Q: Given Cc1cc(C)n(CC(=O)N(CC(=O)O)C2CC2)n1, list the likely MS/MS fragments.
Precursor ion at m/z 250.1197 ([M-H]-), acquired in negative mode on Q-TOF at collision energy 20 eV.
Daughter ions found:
30-100%	114.056 [C5H8NO2-]	135.057 [C7H7N2O-]
5-30%	95.062 [C5H7N2-]	166.099 [C8H12N3O-]	206.130 [C11H16N3O-]	250.120 [C12H16N3O3-]
